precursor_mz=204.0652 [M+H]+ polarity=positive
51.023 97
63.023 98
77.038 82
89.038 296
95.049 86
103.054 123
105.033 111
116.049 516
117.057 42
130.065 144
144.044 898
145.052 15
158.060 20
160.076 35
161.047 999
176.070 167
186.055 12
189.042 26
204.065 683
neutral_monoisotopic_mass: 203.0582
Elemental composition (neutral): C11H9NO3
Assign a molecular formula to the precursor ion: C11H10NO3+
Major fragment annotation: 176.070 C10H10NO2+; 144.044 C9H6NO+; 116.049 C8H6N+
Signature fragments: 77.038 = phenyl
Proposed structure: c1(CC(=O)O)cc(-c2ccccc2)on1
Which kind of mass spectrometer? Orbitrap ID-X, MSn scans merged into one pseudo-MS2
Energy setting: merged NCE 20/40/45/60
